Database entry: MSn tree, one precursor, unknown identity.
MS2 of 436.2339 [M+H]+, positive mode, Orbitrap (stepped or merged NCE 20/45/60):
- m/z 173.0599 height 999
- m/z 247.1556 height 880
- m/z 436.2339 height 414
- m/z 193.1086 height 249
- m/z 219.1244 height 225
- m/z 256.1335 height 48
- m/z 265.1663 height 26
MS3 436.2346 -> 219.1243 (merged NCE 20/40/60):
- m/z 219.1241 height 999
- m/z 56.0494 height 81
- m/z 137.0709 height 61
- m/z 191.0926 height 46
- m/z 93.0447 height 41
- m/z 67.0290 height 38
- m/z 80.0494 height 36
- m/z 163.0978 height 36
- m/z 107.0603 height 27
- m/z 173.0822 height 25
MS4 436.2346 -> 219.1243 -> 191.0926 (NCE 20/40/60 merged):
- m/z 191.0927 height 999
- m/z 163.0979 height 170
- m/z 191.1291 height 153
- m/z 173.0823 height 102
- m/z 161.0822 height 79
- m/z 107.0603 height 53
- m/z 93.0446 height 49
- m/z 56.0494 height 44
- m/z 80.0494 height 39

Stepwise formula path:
C24H30N5O3+ -(C13H15NO2)-> C11H15N4O+ -(C2H4)-> C9H11N4O+
Q: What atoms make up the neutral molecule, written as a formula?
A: C24H29N5O3
Q: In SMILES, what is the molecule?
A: C1CCN(c2cc(N3CCOCC3)ncn2)CC1NC(=O)c1coc2ccc(CC)cc12
